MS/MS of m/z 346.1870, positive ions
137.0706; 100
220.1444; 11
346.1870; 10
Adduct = [M+H]+
Neutral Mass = 345.1801
Candidate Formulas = C17H23N5O3 (-1.1 ppm), C14H29F2NO4S (+3.4 ppm), C12H26F3N5OS (-3.7 ppm), C11H29Cl2N7O (-3.9 ppm); 19 CHNOPSFCl formulas within 5 ppm
Formula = C17H23N5O3
Fragments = 220.1444 C12H18N3O+; 137.0706 C7H9N2O+
Smiles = COc1cncc(OC2CCCN(C(=O)c3c(C)nn(C)c3C)C2)n1
Instrument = Orbitrap ID-X
Collision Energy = merged NCE 15/20/60
